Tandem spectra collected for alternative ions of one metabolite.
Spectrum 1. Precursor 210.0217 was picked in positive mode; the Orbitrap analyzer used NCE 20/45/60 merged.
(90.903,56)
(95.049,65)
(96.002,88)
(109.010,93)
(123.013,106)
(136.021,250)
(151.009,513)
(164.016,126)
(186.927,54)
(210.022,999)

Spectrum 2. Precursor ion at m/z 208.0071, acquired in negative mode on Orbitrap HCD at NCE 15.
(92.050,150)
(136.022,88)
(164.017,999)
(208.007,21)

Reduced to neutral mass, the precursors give 209.0144 from 210.0217 as [M+H]+; 209.0144 from 208.0071 as [M-H]-.
1. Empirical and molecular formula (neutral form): C9H7NO3S
2. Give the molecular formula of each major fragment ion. from the [M-H]- precursor, 164.017 C8H6NOS-, 136.022 C7H6NS-
3. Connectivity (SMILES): O=C(O)Cn1sc(=O)c2ccccc21
